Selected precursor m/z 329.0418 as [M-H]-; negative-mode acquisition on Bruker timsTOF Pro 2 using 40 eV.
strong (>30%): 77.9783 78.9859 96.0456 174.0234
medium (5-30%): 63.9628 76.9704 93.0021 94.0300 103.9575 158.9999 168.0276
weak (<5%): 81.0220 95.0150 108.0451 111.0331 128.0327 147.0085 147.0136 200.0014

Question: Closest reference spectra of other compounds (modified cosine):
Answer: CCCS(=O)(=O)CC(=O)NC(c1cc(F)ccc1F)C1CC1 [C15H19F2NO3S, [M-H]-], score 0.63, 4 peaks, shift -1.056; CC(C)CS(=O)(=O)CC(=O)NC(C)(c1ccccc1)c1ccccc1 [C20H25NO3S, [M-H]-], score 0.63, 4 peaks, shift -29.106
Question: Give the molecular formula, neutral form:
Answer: C13H12F2N2O4S
Question: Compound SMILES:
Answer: Cc1cc(CS(=O)(=O)CC(=O)Nc2ccc(F)cc2F)on1
